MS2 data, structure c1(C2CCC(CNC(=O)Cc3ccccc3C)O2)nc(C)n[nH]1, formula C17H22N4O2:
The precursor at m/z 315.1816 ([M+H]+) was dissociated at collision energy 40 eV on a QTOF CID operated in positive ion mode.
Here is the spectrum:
79.0546 | 0.026
80.0496 | 0.023
84.0560 | 0.064
98.0714 | 0.029
100.0759 | 0.024
105.0702 | 0.586
107.0607 | 0.037
110.0719 | 0.073
112.0512 | 0.102
122.0717 | 0.192
124.0877 | 0.054
136.0874 | 0.122
138.1032 | 0.090
148.0877 | 1.000
165.1143 | 0.155
166.0981 | 0.479
183.1251 | 0.175
